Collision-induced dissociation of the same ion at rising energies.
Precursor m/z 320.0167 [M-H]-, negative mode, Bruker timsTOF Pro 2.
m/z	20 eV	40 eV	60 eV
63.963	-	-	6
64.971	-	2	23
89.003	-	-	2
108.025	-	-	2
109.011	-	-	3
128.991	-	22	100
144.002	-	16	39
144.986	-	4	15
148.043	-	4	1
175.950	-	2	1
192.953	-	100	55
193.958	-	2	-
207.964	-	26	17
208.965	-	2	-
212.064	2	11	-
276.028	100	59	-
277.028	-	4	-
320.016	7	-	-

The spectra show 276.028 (C11H12ClFNO2S-) as the strongest signal at low energy, with 128.991 (C6H3ClF-) taking its place at high energy.
{"fragments": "276.028 C11H12ClFNO2S-, 207.964 C6H4ClFNO2S-, 192.953 C6H3ClFO2S-, 128.991 C6H3ClF-, 64.971 HO2S-", "formula": "C12H13ClFNO4S", "smiles": "c1(S(=O)(=O)N2CCCC(C(=O)O)C2)cc(F)cc(Cl)c1"}
